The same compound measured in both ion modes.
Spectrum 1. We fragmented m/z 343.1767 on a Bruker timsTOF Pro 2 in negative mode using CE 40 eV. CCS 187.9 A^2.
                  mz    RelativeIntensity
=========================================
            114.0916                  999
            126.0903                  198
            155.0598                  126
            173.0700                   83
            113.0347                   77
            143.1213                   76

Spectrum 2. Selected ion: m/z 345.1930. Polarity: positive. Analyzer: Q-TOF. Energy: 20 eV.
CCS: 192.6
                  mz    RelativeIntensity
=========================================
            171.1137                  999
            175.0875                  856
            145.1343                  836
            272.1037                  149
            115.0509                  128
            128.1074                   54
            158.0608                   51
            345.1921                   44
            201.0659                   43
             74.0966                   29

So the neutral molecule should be 344.1840 from 343.1767 as [M-H]-; 344.1857 from 345.1930 as [M+H]+.
Formula	C18H24N4O3
Fragments	from the [M+H]+ precursor, 272.1037 C14H14N3O3+; 175.0875 C10H11N2O+; 171.1137 C8H15N2O2+; 145.1343 C7H17N2O+; 115.0509 C4H7N2O2+
Smiles	c1cccc(-c2cc(CNC(=O)NCCC(=O)NC(C)CC)on2)c1
Name	N-(butan-2-yl)-3-({[(3-phenyl-1,2-oxazol-5-yl)methyl]carbamoyl}amino)propanamide
